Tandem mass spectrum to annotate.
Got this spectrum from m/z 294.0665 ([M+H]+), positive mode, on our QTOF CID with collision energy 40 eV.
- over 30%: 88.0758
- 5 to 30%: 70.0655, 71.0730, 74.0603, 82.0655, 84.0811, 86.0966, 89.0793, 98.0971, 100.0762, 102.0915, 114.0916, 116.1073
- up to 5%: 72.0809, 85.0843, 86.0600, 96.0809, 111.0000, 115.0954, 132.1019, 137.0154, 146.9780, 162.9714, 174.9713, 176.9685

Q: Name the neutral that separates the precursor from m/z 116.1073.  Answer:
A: C6H4Cl2O2
Q: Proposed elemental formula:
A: C12H17Cl2NO3
Q: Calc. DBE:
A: 4
Q: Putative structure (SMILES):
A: CN(CCO)CC(O)COc1c(Cl)cccc1Cl
